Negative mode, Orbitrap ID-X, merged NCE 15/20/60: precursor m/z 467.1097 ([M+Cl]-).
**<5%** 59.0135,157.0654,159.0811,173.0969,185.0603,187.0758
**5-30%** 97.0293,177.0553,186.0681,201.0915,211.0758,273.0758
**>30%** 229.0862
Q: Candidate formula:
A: C22H24O9
Q: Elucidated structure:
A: C12C(=C)C(=O)OC1C1C(=C(C)C(O)C2OC(=O)C(=CC)COC(C)=O)C(=O)C2OC21C
Q: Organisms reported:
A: Lasiolaena santosii
